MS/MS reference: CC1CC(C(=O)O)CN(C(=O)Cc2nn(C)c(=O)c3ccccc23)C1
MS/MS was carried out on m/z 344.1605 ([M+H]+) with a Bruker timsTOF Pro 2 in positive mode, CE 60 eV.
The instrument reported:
91.0548 / 13 (C7H7+), 98.0973 / 28 (C6H12N+), 103.0554 / 20, 116.0504 / 20, 117.0581 / 12, 128.0507 / 14, 144.0447 / 17 (C9H6NO+), 145.0531 / 50, 145.0766 / 17 (C9H9N2+), 146.0608 / 100 (C9H8NO+), 155.0612 / 36 (C10H7N2+), 173.0718 / 35 (C10H9N2O+)
Collision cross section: 181.1
